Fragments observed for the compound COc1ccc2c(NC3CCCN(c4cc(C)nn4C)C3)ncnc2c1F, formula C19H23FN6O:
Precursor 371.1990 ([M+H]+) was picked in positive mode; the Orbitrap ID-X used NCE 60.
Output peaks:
|Mass|INTENSITY|
|:-:|:-:|
|42.034|0.08|
|68.049|0.10|
|71.060|0.10|
|83.060|0.26|
|109.076|0.19|
|110.071|0.63|
|122.071|0.29|
|124.087|0.22|
|150.102|0.22|
|178.134|1.00|
|218.073|0.09|
|260.120|0.09|
